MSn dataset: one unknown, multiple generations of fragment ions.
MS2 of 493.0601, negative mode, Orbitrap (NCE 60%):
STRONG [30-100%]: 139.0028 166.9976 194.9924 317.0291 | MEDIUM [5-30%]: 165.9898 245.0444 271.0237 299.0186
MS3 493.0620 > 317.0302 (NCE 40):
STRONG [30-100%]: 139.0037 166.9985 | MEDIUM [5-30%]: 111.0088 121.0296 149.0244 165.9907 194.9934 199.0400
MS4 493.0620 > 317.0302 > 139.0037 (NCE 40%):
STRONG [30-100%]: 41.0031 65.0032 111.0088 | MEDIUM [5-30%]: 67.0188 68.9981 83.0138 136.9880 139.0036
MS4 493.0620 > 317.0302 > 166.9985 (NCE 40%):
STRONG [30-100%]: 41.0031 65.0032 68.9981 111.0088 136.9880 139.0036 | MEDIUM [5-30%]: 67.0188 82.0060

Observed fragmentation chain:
C21H17O14- -(C6H8O6)-> C15H9O8- -(C9H6O4)-> C6H3O4-
Question: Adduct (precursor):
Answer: [M-H]-
Question: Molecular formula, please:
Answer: C21H18O14
Question: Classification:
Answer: Phenylpropanoids and polyketides > Flavonoids
Question: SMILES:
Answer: O=C(O)C1OC(Oc2c(O)cc(O)c3c(=O)c(O)c(-c4ccc(O)c(O)c4)oc23)C(O)C(O)C1O
Question: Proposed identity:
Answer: Hibifolin
Question: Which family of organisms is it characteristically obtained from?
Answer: Malvaceae
